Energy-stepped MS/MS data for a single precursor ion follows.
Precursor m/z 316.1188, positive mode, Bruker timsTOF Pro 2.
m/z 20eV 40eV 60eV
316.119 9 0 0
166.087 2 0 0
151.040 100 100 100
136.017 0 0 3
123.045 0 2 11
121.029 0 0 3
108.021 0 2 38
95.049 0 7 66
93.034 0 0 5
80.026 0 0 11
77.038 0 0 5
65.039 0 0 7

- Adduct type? [M+H]+
- Give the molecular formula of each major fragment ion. 151.040 C8H7O3+, 123.045 C7H7O2+, 108.021 C6H4O2+, 95.049 C6H7O+, 80.026 C5H4O+
- Assigned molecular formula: C17H17NO5
- What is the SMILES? COc1ccc(C(=O)NCC2COc3ccccc3O2)c(O)c1
